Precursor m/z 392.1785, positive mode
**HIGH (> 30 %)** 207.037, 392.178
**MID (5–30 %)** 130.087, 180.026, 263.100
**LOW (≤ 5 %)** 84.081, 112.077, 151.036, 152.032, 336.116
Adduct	[M+H]+
Candidate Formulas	C20H23F2N3O3 (+1.2 ppm), C13H31FN3O5PS (+1.6 ppm), C14H25N5O8 (+2.3 ppm), C16H32Cl2FNO4 (+5.1 ppm), C19H31ClFNO2S (-9.2 ppm); 96 CHNOPSFCl formulas within 10 ppm
Formula	C20H23F2N3O3
Fragments	263.100 C14H13F2N2O+, 207.037 C10H5F2N2O+, 130.087 C6H12NO2+
Groups	carboxylic acid, amide, benzene ring, piperidine, pyrazole, aryl fluoride
Smiles	CC(C)(C)n1cc(C(=O)N2CCC(C(=O)O)CC2)c(-c2ccc(F)cc2F)n1
Instrument	Bruker timsTOF Pro 2
Collision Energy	20/40/60 eV combined
Ccs	194.2
